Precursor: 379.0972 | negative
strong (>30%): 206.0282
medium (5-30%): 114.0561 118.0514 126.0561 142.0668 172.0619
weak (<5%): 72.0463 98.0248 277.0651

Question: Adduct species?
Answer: [M-H]-
Question: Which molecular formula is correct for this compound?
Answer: C17H20N2O6S
Question: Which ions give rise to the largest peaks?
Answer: 206.0282 C10H8NO2S-, 172.0619 C7H10NO4-, 118.0514 C4H8NO3-
Question: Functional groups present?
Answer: carboxylic acid; amide; alcohol; sulfonamide; benzene ring
Question: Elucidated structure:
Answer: C(CNS(=O)(=O)c1ccc2ccccc2c1)C(=O)NCC(C)(O)C(=O)O
Question: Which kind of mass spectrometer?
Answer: Bruker timsTOF Pro 2
Question: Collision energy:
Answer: 40 eV
Question: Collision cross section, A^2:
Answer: 182.8
